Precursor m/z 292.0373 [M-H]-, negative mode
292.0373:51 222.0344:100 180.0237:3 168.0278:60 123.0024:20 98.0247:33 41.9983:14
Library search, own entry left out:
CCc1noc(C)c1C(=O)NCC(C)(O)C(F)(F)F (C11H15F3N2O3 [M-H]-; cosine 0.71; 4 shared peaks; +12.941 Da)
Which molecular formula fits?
C10H10F3N3O2S
Key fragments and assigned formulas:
222.0344 C9H8N3O2S-; 168.0278 C5H5F3NO2-; 98.0247 C4H4NO2-
What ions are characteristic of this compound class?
41.9983 = cyanate
Contained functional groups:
amide, alcohol, imidazole, thiazole, trifluoromethyl
Proposed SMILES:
CC(O)(CNC(=O)c1csc2cncn12)C(F)(F)F
Instrument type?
Orbitrap ID-X
Collision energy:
NCE 20%
